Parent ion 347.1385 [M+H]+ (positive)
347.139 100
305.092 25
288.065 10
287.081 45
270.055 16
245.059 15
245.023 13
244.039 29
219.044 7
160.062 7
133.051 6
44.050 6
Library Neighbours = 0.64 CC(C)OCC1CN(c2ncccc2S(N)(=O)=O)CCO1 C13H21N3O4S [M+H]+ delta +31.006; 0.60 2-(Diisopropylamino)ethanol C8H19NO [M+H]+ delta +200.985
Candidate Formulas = C17H22F3O2P (+0.8 ppm), C16H19ClN6O (+1.0 ppm), C14H23F4O3P (-2.5 ppm), C12H26O9S (+4.2 ppm); 41 CHNOPSFCl formulas within 5 ppm
Formula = C16H19ClN6O
Fragments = 305.092 C13H14ClN6O+; 287.081 C13H12ClN6+; 244.039 C11H7ClN5+
Class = Imidazopyrimidines / Purines and purine derivatives
Groups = alcohol, aniline nitrogen, benzene ring, imidazole, pyrimidine, aryl chloride
Smiles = CC(C)n1cnc2c(Nc3cccc(Cl)c3)nc(NCCO)nc21
Instrument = Orbitrap ID-X, MSn scans merged into one pseudo-MS2
Collision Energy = merged NCE 15/20/40/45/60
